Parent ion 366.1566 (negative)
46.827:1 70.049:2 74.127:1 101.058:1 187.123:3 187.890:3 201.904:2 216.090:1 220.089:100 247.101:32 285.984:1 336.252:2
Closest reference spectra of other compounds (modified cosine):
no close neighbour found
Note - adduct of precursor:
[M+HCOO]-
What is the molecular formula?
C18H19N5O
Unsaturation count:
12
Connectivity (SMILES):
CCNC(=O)NCc1cn(-c2ccccc2)nc1-c1ccncc1
Instrument:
Bruker timsTOF Pro 2
Collision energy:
40 eV
CCS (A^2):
193.8
